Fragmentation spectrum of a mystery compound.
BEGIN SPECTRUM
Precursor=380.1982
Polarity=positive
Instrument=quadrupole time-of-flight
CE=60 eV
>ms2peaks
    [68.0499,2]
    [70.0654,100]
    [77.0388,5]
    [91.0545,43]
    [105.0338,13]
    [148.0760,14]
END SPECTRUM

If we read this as [M+H]+, the neutral should be 380.1982 - 1.0073 = 379.1909 Da.
formula_candidates=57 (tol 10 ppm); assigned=C22H25N3O3; error=+3.5 ppm; rdbe=12
Proposed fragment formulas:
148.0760 C9H10NO+, loss of C13H16N2O2
105.0338 C7H5O+, loss of C15H21N3O2; benzoyl
91.0545 C7H7+, loss of C15H19N3O3; benzyl/tropylium
77.0388 C6H5+, loss of C16H21N3O3; phenyl
70.0654 C4H8N+, loss of C18H18N2O3; pyrrolinium (proline/pyrrolidine immonium)
Assign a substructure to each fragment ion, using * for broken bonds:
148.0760 *CCNC(=O)c1ccccc1
105.0338 *C(=O)c1ccccc1
91.0545 *Cc1ccccc1
70.0654 *C1CCCN1*
The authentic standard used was N-(2-{[1-(2-phenylacetyl)pyrrolidin-2-yl]formamido}ethyl)benzamide, C22H25N3O3, SMILES O=C(NCCNC(=O)C1CCCN1C(=O)Cc1ccccc1)c1ccccc1.
